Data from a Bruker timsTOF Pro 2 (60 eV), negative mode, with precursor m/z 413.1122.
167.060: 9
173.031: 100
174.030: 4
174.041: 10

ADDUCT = [M-H]-
FORMULA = C20H22N4O2S2
FRAGMENTS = 173.031 C10H7NS-
SMILES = Cc1cnc(CNC(=O)Cc2sc(N3CCOCC3)nc2-c2ccccc2)s1
NAME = N-[(5-methyl-1,3-thiazol-2-yl)methyl]-2-[2-(morpholin-4-yl)-4-phenyl-1,3-thiazol-5-yl]acetamide
